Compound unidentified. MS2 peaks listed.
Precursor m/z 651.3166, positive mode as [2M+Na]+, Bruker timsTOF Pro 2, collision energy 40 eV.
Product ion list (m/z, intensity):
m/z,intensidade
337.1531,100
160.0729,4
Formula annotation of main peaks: 337.1531 C18H22N2NaO3+, 160.0729 C8H11NNaO+. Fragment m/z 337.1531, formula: C18H22N2NaO3+. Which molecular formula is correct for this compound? C18H22N2O3. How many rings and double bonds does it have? 9. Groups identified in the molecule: alcohol; methoxy; urea; benzene ring. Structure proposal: COc1cc(C)ccc1CNC(=O)NC(CO)c1ccccc1.
